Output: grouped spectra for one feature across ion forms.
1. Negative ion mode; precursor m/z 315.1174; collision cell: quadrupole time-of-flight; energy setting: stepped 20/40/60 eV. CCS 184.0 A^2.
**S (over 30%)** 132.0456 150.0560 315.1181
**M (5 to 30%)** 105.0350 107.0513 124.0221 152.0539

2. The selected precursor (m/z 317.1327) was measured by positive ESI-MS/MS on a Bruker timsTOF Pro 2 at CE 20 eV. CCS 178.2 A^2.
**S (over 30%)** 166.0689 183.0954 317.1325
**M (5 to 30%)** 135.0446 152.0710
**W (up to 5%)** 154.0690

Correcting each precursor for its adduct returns 316.1247 from 315.1174 as [M-H]-, 316.1254 from 317.1327 as [M+H]+.
1. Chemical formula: C17H20N2O2S
2. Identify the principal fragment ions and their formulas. from the [M+H]+ precursor, 183.0954 C9H15N2S+, 166.0689 C9H12NS+, 152.0710 C8H10NO2+, 135.0446 C8H7O2+
3. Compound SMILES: O=C(NCCc1nc2c(s1)CCCC2)c1cc(C)ccc1O
